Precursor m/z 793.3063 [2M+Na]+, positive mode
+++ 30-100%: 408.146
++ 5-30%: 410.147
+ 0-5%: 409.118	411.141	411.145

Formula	C19H23N5O2S
Rdbe	11
Instrument	Bruker timsTOF Pro 2
Collision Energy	60 eV
Ccs	266.0
